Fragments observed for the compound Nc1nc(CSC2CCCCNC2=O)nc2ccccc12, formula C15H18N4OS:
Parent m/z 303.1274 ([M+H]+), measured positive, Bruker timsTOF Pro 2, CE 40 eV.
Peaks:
strong (>30%): 190.0441 [C9H8N3S+]
medium (5-30%): 129.0454 [C8H5N2+] 160.0877 [C9H10N3+]
weak (<5%): 143.0611 [C9H7N2+] 173.0176 [C9H5N2S+]
Collision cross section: 167.1
